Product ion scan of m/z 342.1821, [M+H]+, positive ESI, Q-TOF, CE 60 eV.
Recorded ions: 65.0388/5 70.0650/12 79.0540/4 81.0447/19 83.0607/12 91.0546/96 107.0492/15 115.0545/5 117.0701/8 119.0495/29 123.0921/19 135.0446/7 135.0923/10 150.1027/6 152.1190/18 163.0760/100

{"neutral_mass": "341.1739", "precursor_ion": "C19H24N3O3+", "fragments": "163.0760 C10H11O2+, 123.0921 C7H11N2+, 119.0495 C8H7O+, 91.0546 C7H7+, 81.0447 C4H5N2+", "diagnostic_ions": "91.0546 = benzyl/tropylium", "formula": "C19H23N3O3", "rdbe": "10", "groups": "amide, benzene ring, piperidine, pyrazole", "smiles": "CC(C(=O)N1CCCC(c2ccn[nH]2)C1)c1ccc2c(c1)OCCO2"}
